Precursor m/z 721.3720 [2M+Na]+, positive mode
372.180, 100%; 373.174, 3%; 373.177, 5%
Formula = C20H23N5O
Precursor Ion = C40H46N10NaO2+
Fragments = 372.180 C20H23N5NaO+
Instrument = Bruker timsTOF Pro 2
Collision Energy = 20/40/60 eV combined
Ccs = 268.2
